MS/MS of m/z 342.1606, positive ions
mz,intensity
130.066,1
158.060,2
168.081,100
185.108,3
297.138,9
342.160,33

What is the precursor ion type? [M+H]+. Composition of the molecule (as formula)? C22H19N3O. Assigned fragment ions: 185.108 C12H13N2+; 168.081 C12H10N+. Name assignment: 2-(1H-indol-3-yl)-N-[phenyl(pyridin-2-yl)methyl]acetamide. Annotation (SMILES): n1ccccc1C(NC(=O)Cc1c[nH]c2ccccc12)c1ccccc1. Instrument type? Bruker timsTOF Pro 2. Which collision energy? 20 eV. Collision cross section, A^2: 179.7.
